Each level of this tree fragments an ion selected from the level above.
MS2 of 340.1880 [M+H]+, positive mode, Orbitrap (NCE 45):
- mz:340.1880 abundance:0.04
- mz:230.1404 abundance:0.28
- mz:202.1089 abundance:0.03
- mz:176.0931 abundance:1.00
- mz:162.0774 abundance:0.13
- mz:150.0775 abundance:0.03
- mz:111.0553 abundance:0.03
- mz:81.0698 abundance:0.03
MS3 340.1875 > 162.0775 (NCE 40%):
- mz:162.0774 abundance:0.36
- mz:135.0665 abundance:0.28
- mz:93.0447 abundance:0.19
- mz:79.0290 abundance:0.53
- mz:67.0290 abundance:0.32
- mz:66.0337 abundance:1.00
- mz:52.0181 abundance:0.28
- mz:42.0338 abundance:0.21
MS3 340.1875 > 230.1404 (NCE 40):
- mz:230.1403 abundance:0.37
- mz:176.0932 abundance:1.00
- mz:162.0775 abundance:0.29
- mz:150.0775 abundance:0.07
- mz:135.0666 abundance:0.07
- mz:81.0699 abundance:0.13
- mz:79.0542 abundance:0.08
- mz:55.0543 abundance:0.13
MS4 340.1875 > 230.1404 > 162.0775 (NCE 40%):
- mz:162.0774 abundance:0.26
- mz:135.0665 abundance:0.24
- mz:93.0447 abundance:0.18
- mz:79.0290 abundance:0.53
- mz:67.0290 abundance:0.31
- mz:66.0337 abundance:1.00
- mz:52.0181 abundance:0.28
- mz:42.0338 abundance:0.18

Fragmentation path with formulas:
C17H22N7O+ -(C10H14N2O)-> C7H8N5+
C17H22N7O+ -(C5H6N2O)-> C12H16N5+ -(C5H8)-> C7H8N5+
What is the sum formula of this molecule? C17H21N7O. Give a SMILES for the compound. Cc1cnc(OCC2CCCN(c3ccc4nnc(C)n4n3)C2)nc1.
